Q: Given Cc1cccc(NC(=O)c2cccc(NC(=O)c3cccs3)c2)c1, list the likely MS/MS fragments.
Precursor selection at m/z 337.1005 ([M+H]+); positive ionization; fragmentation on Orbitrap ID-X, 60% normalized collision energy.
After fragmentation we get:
msms = [(94.029, 5), (110.990, 100, "C5H3OS+"), (169.052, 26), (170.060, 11), (174.037, 8, "C10H8NS+"), (201.024, 8, "C11H7NOS+"), (202.032, 35, "C11H8NOS+"), (230.027, 33, "C12H8NO2S+")]
